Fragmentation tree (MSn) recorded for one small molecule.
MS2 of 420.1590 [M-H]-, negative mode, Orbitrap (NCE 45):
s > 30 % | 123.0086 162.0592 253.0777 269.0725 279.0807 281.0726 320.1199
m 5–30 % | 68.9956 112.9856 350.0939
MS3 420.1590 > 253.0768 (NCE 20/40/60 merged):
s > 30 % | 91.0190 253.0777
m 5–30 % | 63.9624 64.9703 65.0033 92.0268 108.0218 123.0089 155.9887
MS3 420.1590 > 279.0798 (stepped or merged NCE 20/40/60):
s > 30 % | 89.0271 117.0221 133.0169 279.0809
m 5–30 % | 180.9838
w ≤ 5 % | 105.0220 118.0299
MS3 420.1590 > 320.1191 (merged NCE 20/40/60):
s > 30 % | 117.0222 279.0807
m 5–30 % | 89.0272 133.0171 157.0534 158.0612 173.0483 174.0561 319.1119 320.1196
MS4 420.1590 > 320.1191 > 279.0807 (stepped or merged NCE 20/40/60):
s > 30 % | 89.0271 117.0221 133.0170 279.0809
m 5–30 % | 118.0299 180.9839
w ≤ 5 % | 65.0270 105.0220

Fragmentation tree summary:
C20H26N3O5S- -(C7H11NO2)-> C13H15N2O3S-
C20H26N3O5S- -(C4H6NO2)-> C16H20N2O3S- -(C3H5)-> C13H15N2O3S-
Formula	C20H27N3O5S
Smiles	O=S(=O)(c1cc(-c2c(CC)noc2NC(C)=O)ccc1OC)N1CCC(C)CC1
Name	N-(3-ETHYL-4-{4-METHOXY-3-[(4-METHYLPIPERIDIN-1-YL)SULFONYL]PHENYL}-1,2-OXAZOL-5-YL)ACETAMIDE
